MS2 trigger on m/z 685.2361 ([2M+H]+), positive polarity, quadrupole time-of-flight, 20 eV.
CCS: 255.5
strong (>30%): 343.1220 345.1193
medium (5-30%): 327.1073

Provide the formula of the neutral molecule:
C19H19ClN2O2
